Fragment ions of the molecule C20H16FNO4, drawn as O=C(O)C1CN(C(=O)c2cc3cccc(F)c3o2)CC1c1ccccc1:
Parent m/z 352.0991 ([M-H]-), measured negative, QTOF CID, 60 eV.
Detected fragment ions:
115.019 = 32% (C8H3O-) / 117.071 = 6% (C9H9-) / 135.025 = 100% (C8H4FO-)
CCS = 189.6
